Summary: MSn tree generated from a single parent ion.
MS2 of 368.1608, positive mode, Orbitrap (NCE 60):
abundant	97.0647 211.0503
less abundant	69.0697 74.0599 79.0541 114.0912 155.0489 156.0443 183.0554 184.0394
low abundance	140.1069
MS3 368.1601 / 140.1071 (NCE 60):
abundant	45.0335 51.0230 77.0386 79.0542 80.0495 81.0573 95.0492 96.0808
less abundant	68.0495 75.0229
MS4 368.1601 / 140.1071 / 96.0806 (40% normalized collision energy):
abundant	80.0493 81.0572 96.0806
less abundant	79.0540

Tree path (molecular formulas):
C20H22N3O4+, minus C12H8N2O3 gives C8H14NO+, minus C2H4O gives C6H10N+
Which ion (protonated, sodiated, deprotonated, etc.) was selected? [M+H]+. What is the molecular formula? C20H21N3O4. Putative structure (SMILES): O=C(c1cn[nH]c1-c1cc2ccccc2o1)N1CCOC2(CCCOC2)C1.
